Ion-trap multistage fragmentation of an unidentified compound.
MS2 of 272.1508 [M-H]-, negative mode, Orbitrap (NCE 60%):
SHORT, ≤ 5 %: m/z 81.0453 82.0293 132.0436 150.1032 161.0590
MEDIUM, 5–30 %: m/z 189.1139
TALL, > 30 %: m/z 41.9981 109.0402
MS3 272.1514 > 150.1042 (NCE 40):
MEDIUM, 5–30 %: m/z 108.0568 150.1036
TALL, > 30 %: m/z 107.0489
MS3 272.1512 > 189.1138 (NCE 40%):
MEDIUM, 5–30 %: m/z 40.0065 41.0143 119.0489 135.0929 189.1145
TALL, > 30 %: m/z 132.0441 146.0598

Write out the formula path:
C14H18N5O- -(C6H6N2O)-> C8H12N3-
formula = C14H19N5O
smiles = Cc1cc(=O)[nH]c(CNc2cc(CC(C)C)ncn2)n1
